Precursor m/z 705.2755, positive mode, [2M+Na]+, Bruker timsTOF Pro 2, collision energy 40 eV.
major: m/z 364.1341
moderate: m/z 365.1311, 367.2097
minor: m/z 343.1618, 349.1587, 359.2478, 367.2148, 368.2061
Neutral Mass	341.1439
Formula	C17H21F2NO4
